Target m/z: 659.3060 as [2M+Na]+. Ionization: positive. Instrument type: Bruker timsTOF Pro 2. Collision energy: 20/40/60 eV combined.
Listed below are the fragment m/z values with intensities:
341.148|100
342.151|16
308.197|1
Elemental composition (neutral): C17H22N2O4
